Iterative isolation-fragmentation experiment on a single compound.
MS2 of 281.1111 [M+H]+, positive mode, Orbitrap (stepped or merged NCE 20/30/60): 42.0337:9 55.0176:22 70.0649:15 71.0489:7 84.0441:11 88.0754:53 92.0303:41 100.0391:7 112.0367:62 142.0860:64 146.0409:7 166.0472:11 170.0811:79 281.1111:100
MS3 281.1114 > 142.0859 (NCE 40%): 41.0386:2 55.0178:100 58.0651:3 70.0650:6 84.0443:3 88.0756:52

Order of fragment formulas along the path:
C11H16F3N2O3+ -(C4H4F3NO)-> C7H12NO2+
1. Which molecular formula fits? C11H15F3N2O3
2. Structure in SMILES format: O=C1CC(C(=O)N2CC(CO)C2)CN1CC(F)(F)F
